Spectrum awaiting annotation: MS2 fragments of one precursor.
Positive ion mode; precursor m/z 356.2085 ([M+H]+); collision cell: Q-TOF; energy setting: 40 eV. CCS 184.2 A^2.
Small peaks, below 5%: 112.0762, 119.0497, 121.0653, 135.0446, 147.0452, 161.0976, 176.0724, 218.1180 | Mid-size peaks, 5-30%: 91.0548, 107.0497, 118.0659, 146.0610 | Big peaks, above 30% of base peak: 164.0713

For [M+H]+ the neutral molecule weighs 356.2085 - 1.0073 = 355.2012.
Of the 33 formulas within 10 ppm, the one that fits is C19H25N5O2 (+1.1 ppm, RDBE 10).
Fragment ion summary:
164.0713 C9H10NO2+, loss of C10H16N4
146.0610 C9H8NO+, loss of C10H18N4O
118.0659 C8H8N+, loss of C11H18N4O2
107.0497 C7H7O+, loss of C12H19N5O
91.0548 C7H7+, loss of C12H19N5O2; benzyl/tropylium
Explained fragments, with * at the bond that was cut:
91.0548 *Cc1ccccc1*
In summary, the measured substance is C1CC(NCc2ccccc2OCC(=O)NCC2CC2)Cn2ncnc21, of composition C19H25N5O2.
